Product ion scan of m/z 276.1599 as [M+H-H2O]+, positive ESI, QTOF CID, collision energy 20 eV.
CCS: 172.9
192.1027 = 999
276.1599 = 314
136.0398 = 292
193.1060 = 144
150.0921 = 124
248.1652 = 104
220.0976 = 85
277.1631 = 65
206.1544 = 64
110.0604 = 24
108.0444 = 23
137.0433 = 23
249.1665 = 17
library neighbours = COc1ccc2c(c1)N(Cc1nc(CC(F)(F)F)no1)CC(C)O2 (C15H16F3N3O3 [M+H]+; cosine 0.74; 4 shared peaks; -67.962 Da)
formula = C16H23NO4
fragments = 248.1652 C15H22NO2+; 220.0976 C12H14NO3+; 192.1027 C11H14NO2+; 150.0921 C9H12NO+; 136.0398 C7H6NO2+
groups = carboxylic acid; amide; benzene ring
smiles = CCC(C)Oc1cccc(NC(=O)CC(C)(C)C(=O)O)c1
